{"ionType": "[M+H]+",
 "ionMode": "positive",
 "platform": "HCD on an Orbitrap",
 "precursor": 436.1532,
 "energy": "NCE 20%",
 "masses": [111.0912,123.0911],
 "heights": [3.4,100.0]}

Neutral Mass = 435.1462
Formula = C23H22ClN5O2
Smiles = Cc1nn(C)c(C)c1CNC(=O)c1[nH]c2ccccc2c1NC(=O)c1ccc(Cl)cc1
